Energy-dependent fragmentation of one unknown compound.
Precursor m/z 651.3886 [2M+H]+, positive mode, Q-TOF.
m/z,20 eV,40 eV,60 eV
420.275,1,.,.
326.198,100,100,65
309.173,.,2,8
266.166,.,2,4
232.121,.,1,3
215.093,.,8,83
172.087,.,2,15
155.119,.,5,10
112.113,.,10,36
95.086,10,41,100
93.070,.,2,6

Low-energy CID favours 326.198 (C18H24N5O+), whereas high-energy CID favours 95.086 (C7H11+).
Give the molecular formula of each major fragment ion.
326.198 C18H24N5O+, 215.093 C11H11N4O+, 172.087 C10H10N3+, 155.119 C8H15N2O+, 112.113 C7H14N+, 95.086 C7H11+
Chemical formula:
C18H23N5O
Elucidated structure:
CC(NC(=O)NC(C1CC1)C1CC1)c1cccc(-n2cncn2)c1
